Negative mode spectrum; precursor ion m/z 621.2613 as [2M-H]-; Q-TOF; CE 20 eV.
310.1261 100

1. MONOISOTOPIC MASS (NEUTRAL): 311.1333
2. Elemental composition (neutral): C16H19F2NO3
3. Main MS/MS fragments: 310.1261 C16H18F2NO3-
